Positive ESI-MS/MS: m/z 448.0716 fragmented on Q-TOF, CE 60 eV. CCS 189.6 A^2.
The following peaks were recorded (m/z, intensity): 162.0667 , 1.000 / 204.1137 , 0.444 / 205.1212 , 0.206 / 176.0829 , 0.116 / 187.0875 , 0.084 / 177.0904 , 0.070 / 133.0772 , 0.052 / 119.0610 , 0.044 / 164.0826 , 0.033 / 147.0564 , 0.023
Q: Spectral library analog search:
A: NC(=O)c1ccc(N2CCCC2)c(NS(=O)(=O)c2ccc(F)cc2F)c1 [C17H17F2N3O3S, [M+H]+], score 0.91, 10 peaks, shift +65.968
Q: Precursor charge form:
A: [M+H]+
Q: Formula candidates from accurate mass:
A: C21H13N5O5S (+1.3 ppm), C10H19Cl2F4N7O2S (+2.0 ppm), C18H17ClF3N3O3S (+2.7 ppm), C12H25Cl2FNO9P (+3.4 ppm), C20H12F3N3O6 (-7.8 ppm); 341 CHNOPSFCl formulas within 10 ppm
Q: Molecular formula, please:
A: C18H17ClF3N3O3S
Q: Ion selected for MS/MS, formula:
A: C18H18ClF3N3O3S+
Q: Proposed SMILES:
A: NC(=O)c1ccc(N2CCCC2)c(NS(=O)(=O)c2ccc(Cl)c(C(F)(F)F)c2)c1
